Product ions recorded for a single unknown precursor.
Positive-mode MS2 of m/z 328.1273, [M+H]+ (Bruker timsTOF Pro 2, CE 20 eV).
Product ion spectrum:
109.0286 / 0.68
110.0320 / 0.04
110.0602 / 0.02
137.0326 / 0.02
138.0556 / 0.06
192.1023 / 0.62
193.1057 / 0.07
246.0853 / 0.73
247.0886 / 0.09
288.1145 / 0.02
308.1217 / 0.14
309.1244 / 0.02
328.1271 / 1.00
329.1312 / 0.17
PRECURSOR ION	C15H17F3N3O2+
FRAGMENTS	308.1217 C15H16F2N3O2+; 246.0853 C10H11F3N3O+; 192.1023 C11H14NO2+; 138.0556 C7H8NO2+; 109.0286 C6H5O2+
FORMULA	C15H16F3N3O2
GROUPS	amide; piperidine; furan; pyrazole; trifluoromethyl
SMILES	Cc1ccoc1C(=O)N1CCC(n2ccc(C(F)(F)F)n2)CC1
